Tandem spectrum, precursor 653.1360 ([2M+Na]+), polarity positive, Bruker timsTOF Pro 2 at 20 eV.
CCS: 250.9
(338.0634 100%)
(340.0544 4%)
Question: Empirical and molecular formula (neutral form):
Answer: C17H14FNO2S
